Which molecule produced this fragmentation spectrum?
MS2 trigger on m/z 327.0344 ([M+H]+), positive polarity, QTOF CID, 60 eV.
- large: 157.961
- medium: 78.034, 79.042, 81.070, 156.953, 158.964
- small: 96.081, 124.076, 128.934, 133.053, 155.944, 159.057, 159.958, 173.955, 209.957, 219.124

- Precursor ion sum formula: C13H16BrN2O3+
- Mass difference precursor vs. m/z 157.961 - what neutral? C8H11NO3
- What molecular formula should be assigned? C13H15BrN2O3
- Inferred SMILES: CC1CCC(C(=O)O)CN1C(=O)c1ccncc1Br
